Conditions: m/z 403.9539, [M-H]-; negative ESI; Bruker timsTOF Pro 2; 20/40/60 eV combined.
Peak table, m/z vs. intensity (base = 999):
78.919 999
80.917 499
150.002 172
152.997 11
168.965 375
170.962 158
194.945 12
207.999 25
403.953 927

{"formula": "C16H12BrN3OS2", "smiles": "O=C(Cc1ccc(Br)cc1)Nc1ccc(Sc2nncs2)cc1", "name": "2-(4-bromophenyl)-N-[4-(1,3,4-thiadiazol-2-ylsulfanyl)phenyl]acetamide"}
